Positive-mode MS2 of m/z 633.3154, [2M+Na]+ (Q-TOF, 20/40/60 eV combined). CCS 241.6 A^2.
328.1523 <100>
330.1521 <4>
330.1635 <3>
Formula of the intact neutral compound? C17H23NO4
Key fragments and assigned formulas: 328.1523 C17H23NNaO4+
Equivalents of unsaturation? 7
